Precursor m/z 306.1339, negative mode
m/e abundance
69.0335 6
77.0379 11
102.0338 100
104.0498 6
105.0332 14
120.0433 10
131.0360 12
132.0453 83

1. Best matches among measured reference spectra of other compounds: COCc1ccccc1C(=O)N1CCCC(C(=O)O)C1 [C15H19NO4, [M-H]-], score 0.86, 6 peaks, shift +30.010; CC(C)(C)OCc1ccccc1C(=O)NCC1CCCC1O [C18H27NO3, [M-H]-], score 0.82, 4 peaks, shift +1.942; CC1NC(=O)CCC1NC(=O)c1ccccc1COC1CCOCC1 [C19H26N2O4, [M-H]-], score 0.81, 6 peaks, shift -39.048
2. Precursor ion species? [M-H]-
3. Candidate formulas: C11H22ClN5O3 (+0.2 ppm), C11H21F4NO4 (+1.6 ppm), C16H21NO5 (-2.6 ppm); 26 CHNOPSFCl formulas within 10 ppm
4. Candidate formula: C16H21NO5
5. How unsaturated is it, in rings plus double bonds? 7
6. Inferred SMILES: O=C(O)CCNC(=O)c1ccccc1COC1CCOCC1
7. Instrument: Bruker timsTOF Pro 2
8. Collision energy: 60 eV
9. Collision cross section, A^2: 173.8
